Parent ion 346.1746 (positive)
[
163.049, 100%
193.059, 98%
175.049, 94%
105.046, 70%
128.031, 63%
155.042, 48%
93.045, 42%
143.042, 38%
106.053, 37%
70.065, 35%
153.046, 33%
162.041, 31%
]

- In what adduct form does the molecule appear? [M+H]+
- How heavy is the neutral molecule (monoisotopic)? 345.1664
- What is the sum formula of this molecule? C16H22F3N3O2
- Annotated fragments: 193.059 C7H8F3N2O+, 175.049 C7H6F3N2+, 163.049 C6H6F3N2+
- Give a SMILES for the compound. O=C(Cn1cc(CCO)c(C(F)(F)F)n1)N(C1CCCC1)C1CC1
- Which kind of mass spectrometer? Bruker timsTOF Pro 2
- Collision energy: 60 eV
- Collision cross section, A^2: 181.8
